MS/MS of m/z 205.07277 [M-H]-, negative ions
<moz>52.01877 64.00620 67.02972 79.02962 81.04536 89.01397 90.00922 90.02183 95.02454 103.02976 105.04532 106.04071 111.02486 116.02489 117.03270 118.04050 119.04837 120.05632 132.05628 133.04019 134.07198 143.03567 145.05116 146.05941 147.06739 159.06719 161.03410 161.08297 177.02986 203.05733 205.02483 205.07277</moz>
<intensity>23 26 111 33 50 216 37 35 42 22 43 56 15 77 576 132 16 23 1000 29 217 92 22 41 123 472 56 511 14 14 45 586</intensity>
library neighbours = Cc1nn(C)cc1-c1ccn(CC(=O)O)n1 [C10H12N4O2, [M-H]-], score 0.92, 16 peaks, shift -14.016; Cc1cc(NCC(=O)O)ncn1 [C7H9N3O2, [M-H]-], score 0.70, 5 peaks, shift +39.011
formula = C9H10N4O2
fragments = 161.08297 C8H9N4-, 159.06719 C8H7N4-, 132.05628 C7H6N3-, 117.03270 C6H3N3-, 89.01397 C5HN2-
smiles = Cn1cc(-c2ccn(CC(=O)O)n2)cn1
instrument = Orbitrap ID-X
collision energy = merged NCE 15/20/60
